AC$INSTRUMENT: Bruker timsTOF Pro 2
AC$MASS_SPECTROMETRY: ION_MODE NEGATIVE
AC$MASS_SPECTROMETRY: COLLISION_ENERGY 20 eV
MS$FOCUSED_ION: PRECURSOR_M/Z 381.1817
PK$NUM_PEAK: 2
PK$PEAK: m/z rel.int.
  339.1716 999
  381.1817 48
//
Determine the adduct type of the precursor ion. [M-H]-
What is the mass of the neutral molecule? 382.1893
Candidate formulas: C22H26N2O4 (-0.7 ppm), C15H23FN8O3 (+3.3 ppm), C15H31FN4O2S2 (+4.5 ppm), C19H36Cl2OS (+6.8 ppm); 71 CHNOPSFCl formulas within 10 ppm
Predicted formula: C22H26N2O4
RDBE: 11
SMILES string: COc1cc(CNC(=O)C2Cc3ccccc3N2C(C)=O)ccc1OC(C)C
